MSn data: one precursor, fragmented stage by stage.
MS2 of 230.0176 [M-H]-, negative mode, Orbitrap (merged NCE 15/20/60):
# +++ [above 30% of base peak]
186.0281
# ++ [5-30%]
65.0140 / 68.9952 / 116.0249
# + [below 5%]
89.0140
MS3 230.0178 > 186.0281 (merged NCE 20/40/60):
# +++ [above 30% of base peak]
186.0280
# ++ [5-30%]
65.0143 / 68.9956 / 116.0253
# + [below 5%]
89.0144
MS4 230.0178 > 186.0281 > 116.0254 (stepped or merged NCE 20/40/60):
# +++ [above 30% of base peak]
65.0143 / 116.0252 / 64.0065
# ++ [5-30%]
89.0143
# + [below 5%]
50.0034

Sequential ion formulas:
C8H3F3N3O2- -(CO2)-> C7H3F3N3- -(CHF3)-> C6H2N3-
Formula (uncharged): C8H4F3N3O2. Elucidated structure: O=C(O)c1cc2nccc(C(F)(F)F)n2n1.
